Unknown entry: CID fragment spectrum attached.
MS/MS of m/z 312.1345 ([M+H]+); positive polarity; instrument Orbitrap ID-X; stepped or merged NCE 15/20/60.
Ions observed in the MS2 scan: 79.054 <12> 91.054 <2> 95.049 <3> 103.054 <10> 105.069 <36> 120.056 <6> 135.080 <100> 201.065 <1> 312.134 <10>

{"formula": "C17H17N3O3", "name": "1-[2-(4-methoxyphenyl)ethyl]-5-(3-methyl-1,2,4-oxadiazol-5-yl)pyridin-2(1H)-one", "smiles": "COc1ccc(CCn2cc(-c3nc(C)no3)ccc2=O)cc1"}
